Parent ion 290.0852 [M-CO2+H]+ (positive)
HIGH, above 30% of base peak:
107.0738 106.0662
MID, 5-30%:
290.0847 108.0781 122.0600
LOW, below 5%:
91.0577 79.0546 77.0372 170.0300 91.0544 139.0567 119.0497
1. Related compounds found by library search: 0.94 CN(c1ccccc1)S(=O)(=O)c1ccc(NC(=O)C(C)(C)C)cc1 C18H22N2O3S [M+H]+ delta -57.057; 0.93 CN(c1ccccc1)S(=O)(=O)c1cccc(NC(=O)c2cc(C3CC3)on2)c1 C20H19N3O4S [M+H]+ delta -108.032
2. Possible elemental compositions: C11H18F3NO3S2 (-0.8 ppm), C7H15ClF2N7O2P (-1.2 ppm), C16H15NO5S (+2.0 ppm), C13H17Cl2N3O3 (+9.2 ppm); 81 CHNOPSFCl formulas within 10 ppm
3. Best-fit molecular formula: C16H15NO5S
4. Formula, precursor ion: C15H16NO3S+
5. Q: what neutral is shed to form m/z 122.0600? C8H8O2S
6. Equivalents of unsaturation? 10
7. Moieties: carboxylic acid, aniline nitrogen, sulfonamide, benzene ring
8. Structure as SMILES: Cc1cc(NS(=O)(=O)c2ccc3c(c2)COC3)ccc1C(=O)O
9. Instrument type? Bruker timsTOF Pro 2
10. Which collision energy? stepped 20/40/60 eV
11. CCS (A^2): 166.0
